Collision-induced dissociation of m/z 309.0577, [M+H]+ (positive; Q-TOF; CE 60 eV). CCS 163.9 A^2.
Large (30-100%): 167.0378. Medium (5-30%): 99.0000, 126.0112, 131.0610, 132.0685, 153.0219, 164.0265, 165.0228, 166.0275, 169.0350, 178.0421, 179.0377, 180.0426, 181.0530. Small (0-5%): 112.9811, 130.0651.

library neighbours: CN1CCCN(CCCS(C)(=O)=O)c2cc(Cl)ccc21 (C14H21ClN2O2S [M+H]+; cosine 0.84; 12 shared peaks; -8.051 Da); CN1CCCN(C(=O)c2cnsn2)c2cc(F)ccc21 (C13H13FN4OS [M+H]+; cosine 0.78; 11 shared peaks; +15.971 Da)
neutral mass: 308.0499
formula: C13H13ClN4OS
fragments: 179.0377 C9H8ClN2+; 167.0378 C8H8ClN2+; 165.0228 C6H5N4S+; 164.0265 C9H7ClN+; 126.0112 C6H5ClN+
smiles: CN1CCCN(C(=O)c2cnsn2)c2cc(Cl)ccc21
